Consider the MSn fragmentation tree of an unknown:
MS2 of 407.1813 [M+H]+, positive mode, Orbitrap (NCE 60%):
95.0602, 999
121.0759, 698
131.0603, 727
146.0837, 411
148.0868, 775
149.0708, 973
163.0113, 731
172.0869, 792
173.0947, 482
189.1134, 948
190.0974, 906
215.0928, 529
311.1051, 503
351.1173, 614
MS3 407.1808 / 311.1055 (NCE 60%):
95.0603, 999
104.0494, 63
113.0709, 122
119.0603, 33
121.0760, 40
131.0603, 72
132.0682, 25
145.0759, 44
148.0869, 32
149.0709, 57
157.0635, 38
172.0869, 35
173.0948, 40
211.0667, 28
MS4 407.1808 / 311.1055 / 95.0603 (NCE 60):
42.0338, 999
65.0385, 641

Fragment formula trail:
C19H22F3N6O+, minus C4H10F2 gives C15H12FN6O+, minus C10H5FN4O gives C5H7N2+
- So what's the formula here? C19H21F3N6O
- Any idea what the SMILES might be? Cc1cc(C)n(-c2ccc(NC(=O)c3cnn(C(C)(C)C)c3C(F)(F)F)cn2)n1
